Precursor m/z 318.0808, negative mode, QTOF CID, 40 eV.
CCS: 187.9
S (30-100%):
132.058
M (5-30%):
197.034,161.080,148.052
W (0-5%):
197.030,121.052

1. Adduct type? [M-H]-
2. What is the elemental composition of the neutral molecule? C16H17NO4S
3. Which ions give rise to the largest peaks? 132.058 C9H8O-
4. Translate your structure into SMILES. c12ccc(S(=O)(=O)N(C)c3cccc(O)c3)cc1CC(C)O2
5. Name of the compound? N-(3-hydroxyphenyl)-N,2-dimethyl-2,3-dihydro-1-benzofuran-5-sulfonamide
